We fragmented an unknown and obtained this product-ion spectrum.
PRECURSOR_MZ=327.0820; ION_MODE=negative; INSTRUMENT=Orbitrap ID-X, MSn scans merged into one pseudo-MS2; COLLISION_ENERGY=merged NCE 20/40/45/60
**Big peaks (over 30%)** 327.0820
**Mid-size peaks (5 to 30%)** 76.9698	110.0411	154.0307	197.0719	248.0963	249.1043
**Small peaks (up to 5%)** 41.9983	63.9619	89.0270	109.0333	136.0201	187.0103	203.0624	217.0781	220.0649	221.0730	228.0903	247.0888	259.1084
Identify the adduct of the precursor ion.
[M-H]-
What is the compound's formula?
C14H17FN2O4S
2D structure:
CS(=O)(=O)Nc1cc(C(=O)N2CCOCC23CC3)ccc1F
